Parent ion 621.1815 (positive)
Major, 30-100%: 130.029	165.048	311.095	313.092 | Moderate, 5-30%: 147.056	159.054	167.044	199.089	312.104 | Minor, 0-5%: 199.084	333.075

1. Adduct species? [2M+H]+
2. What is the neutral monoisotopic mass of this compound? 310.0873
3. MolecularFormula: C18H15ClN2O
4. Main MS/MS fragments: 311.095 C18H16ClN2O+, 165.048 C10H10Cl+, 130.029 C8H4NO+
5. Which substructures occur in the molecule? amide; nitrile; benzene ring; pyrrolidine; aryl chloride
6. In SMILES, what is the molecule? N#Cc1cccc(C(=O)N2CCCC2c2ccc(Cl)cc2)c1
7. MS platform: Bruker timsTOF Pro 2
8. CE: 40 eV
9. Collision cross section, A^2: 235.3
